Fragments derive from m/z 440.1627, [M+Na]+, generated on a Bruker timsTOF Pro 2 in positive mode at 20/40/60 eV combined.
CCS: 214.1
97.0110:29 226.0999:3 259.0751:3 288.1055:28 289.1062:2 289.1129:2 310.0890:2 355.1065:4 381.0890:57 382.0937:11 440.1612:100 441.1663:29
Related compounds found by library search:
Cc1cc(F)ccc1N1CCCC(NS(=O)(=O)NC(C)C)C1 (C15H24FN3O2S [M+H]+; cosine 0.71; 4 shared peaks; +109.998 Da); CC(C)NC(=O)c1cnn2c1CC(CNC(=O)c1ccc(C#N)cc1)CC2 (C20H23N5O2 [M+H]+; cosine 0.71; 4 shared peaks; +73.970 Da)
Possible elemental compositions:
C22H23N7S (-0.2 ppm), C21H27N3O4S (+3.0 ppm), C11H29ClN9O4P (-8.1 ppm), C13H28FN5O7S (+9.9 ppm); 128 CHNOPSFCl formulas within 10 ppm
What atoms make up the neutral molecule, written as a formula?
C21H27N3O4S
Total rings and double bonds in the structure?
10
Elucidated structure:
CCCNC(=O)NC(=O)CN1CCc2cc(OC)c(OC)cc2C1c1cccs1
